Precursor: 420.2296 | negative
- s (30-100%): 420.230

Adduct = [M-H]-
Candidate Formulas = C25H31N3O3 (+0.8 ppm), C18H37ClN5O2P (-1.1 ppm), C14H33F2N5O7 (+4.9 ppm); 35 CHNOPSFCl formulas within 5 ppm
Formula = C25H31N3O3
Instrument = Orbitrap ID-X
Collision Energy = NCE 20%
